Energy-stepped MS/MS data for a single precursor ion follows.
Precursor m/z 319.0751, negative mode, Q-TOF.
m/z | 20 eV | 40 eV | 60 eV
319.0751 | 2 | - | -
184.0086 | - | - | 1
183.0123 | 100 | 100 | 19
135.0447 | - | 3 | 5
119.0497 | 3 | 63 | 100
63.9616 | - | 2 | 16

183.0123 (C8H7O3S-) rules the low-energy spectrum, and 119.0497 (C8H7O-) rules the high-energy one.
Adduct: [M-H]-
Fragments: 183.0123 C8H7O3S-, 119.0497 C8H7O-, 63.9616 O2S-
Formula: C15H16N2O4S
Smiles: Cc1noc(C2CC2)c1NS(=O)(=O)c1ccc2c(c1)CCO2
Name: N-(5-cyclopropyl-3-methyl-1,2-oxazol-4-yl)-2,3-dihydro-1-benzofuran-5-sulfonamide
